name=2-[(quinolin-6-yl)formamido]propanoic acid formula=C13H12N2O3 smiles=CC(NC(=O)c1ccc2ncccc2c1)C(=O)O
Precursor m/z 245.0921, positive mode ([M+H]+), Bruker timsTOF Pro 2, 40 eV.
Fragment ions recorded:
mz: 129.058,158.061,172.077,173.072,184.064,199.087,201.103
RelativeIntensity: 1000,125,96,216,74,558,55
label: C9H7N+,C10H8NO+,-,C10H9N2O+,C11H8N2O+,C12H11N2O+,C12H13N2O+
CCS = 159.5
